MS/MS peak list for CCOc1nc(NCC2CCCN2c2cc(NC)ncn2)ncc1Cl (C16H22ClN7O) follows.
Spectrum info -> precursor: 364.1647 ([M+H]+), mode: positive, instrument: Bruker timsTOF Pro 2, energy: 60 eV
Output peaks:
less abundant (5-30%):
84.0815, 108.0556, 109.0638, 128.9856, 149.0824, 149.0953, 158.0120, 184.0275
abundant (above 30% of base peak):
81.0452, 137.0825, 163.0982, 191.1295
Collision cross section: 188.8
